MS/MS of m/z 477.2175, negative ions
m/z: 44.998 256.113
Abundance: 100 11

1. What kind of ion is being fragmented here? [M+HCOO]-
2. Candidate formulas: C22H32N4O3S (-0.5 ppm), C17H35F3N4OS2 (-2.6 ppm), C24H33ClN2O3 (+3.1 ppm), C12H33N8O7P (-3.9 ppm), C19H30F6N2O2 (-4.3 ppm); 65 CHNOPSFCl formulas within 5 ppm
3. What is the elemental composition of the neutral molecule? C22H32N4O3S
4. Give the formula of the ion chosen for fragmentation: C23H33N4O5S-
5. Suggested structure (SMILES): Cc1nn(Cc2ccc(C(=O)NC(C)C)cc2)c(C)c1S(=O)(=O)N1CCC(C)CC1
6. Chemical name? 4-({3,5-DIMETHYL-4-[(4-METHYLPIPERIDIN-1-YL)SULFONYL]-1H-PYRAZOL-1-YL}METHYL)-N-(PROPAN-2-YL)BENZAMIDE
7. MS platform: Orbitrap ID-X
8. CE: NCE 60
